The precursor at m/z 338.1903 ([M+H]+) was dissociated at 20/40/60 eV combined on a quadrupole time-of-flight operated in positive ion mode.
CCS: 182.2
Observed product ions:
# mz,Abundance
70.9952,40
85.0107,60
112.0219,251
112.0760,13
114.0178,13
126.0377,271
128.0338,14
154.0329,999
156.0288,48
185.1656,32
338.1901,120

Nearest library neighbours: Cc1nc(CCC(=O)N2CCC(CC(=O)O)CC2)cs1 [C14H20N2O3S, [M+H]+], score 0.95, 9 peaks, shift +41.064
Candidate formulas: C17H24F5N (+0.4 ppm), C17H27N3O2S (+1.9 ppm), C16H29ClFNO3 (+3.0 ppm), C19H28ClNO2 (+6.4 ppm), C13H23N9S (+9.8 ppm); 29 CHNOPSFCl formulas within 10 ppm
Formula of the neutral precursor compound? C17H27N3O2S
Top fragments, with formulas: 154.0329 C7H8NOS+, 126.0377 C6H8NS+, 112.0219 C5H6NS+
Key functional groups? amide, piperidine, thiazole
Propose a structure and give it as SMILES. Cc1nc(CCC(=O)N2CCC(C(=O)N(C)C(C)C)CC2)cs1
Which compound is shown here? N-methyl-1-[3-(2-methyl-1,3-thiazol-4-yl)propanoyl]-N-(propan-2-yl)piperidine-4-carboxamide
